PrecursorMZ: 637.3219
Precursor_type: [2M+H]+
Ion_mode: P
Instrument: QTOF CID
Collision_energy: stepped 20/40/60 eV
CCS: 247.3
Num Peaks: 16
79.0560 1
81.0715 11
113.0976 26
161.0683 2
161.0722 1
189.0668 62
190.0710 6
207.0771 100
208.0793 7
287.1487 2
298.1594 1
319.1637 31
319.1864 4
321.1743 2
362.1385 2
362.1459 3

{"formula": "C17H22N2O4", "fragments": "319.1637 C17H23N2O4+; 207.0771 C10H11N2O3+; 189.0668 C10H9N2O2+", "smiles": "COC1CCCCC1OC(=O)c1cccc(N2CCNC2=O)c1", "name": "2-methoxycyclohexyl 3-(2-oxoimidazolidin-1-yl)benzoate"}
